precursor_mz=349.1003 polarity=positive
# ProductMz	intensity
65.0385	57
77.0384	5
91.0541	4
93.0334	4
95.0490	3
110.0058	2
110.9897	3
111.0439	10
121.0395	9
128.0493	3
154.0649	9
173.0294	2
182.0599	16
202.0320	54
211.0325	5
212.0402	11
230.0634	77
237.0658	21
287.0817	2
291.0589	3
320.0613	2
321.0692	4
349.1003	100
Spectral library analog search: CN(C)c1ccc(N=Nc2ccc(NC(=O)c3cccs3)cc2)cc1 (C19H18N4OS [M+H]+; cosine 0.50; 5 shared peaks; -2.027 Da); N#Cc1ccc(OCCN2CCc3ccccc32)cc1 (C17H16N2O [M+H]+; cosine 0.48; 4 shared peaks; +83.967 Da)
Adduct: [M+H]+
Formulas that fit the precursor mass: C20H16N2O2S (-0.6 ppm), C12H18ClFN6OS (-1.5 ppm), C9H16ClF3N6O3 (+1.6 ppm), C20H13F5 (-2.1 ppm), C16H19ClF2O4 (-2.8 ppm); 54 CHNOPSFCl formulas within 5 ppm
Formula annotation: C20H16N2O2S
Tentative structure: CCOc1ccc(-n2c(-c3cccs3)nc3ccccc3c2=O)cc1
Instrument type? Orbitrap ID-X, MSn scans merged into one pseudo-MS2
Which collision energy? NCE 20/40/60 merged
